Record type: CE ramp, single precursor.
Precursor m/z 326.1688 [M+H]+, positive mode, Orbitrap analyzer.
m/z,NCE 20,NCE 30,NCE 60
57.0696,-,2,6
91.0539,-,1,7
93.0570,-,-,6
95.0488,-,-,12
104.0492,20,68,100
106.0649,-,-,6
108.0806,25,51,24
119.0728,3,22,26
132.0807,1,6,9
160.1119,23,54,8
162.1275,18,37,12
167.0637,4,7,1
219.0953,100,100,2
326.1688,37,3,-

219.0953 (C12H15N2S+) dominates at low energy and 104.0492 (C7H6N+) at high energy.
Q: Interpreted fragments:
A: 219.0953 C12H15N2S+; 162.1275 C11H16N+; 160.1119 C11H14N+; 119.0728 C8H9N+; 108.0806 C7H10N+; 104.0492 C7H6N+
Q: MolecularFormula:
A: C19H23N3S
Q: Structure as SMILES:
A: CCCCC(=NNC(=S)Nc1cccc(C)c1)c1ccccc1
